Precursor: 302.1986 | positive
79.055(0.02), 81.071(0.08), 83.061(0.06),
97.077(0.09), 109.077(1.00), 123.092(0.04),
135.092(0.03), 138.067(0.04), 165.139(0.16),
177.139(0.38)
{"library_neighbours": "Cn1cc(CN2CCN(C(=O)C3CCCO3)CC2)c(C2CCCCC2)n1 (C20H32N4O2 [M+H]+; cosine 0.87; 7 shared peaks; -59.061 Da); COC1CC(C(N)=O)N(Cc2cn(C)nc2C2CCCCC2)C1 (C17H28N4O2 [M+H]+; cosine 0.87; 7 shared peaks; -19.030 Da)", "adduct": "[M+H]+", "candidate_formulas": "C15H28ClN3O (-2.5 ppm), C16H23N5O (+3.5 ppm), C10H25F2N5O3 (-4.1 ppm), C16H31NS2 (+5.1 ppm); 10 CHNOPSFCl formulas within 10 ppm", "formula": "C16H23N5O", "fragments": "177.139 C11H17N2+, 165.139 C10H17N2+, 109.077 C6H9N2+", "smiles": "COc1cc(NCc2cn(C)nc2C2CCCCC2)ncn1", "instrument": "Bruker timsTOF Pro 2", "collision_energy": "40 eV", "ccs": "178.6"}
